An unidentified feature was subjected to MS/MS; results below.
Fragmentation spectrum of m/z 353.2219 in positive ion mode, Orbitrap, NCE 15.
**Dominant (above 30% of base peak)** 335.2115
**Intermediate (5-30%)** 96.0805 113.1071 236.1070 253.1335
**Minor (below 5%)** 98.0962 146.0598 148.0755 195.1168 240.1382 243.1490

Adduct [M+H]+ -> M = 353.2219 - 1.0073 = 352.2146 Da
5 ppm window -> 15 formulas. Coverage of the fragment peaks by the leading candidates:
C12H26F2N8O2 -0.2 ppm, 96%
C14H32N4O4S +0.6 ppm, 94%
C22H28N2O2 -1.3 ppm, 100%
C13H30FN6O2P -1.6 ppm, 96%
The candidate C22H28N2O2 wins on explained fragment intensity; error -1.3 ppm, RDBE 10.
Subformula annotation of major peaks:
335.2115 C22H27N2O+, loss of water (H2O)
253.1335 C16H17N2O+, loss of C6H12O
243.1490 C15H19N2O+, loss of C7H10O
236.1070 C16H14NO+, loss of C6H15NO
146.0598 C9H8NO+, loss of C13H21NO
113.1071 C6H13N2+, loss of C16H16O2
96.0805 C6H10N+, loss of C16H19NO2
Proposed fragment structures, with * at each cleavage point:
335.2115 *C(C(=O)NNC1CCCCC1)(c1ccc(C)cc1)c1ccc(C)cc1
253.1335 *NNC(=O)C(*)(c1ccc(C)cc1)c1ccc(C)cc1
236.1070 *NC(=O)C(*)(c1ccc(C)cc1)c1ccc(C)cc1
113.1071 *NNC1CCCCC1
The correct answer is N'-cyclohexyl-2-hydroxy-2,2-bis(4-methylphenyl)acetohydrazide, C22H28N2O2, SMILES c1cc(C(O)(C(=O)NNC2CCCCC2)c2ccc(C)cc2)ccc1C.
